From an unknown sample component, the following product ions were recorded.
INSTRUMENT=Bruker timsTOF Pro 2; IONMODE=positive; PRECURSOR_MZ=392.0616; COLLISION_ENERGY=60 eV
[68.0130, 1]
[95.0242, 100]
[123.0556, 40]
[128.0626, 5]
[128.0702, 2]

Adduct [M+H]+ -> M = 392.0616 - 1.0073 = 391.0543 Da
Elemental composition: C17H18BrN3O3, +3.0 ppm, RDBE 10.
Fragment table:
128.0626 C10H8+, loss of C7H11BrN3O3
123.0556 C6H7N2O+, loss of C11H12BrNO2
95.0242 C4H3N2O+, loss of C13H16BrNO2
Verdict: CCn1cc(C(=O)N2CC(C(=O)O)C(c3ccc(Br)cc3)C2)cn1 (formula C17H18BrN3O3).
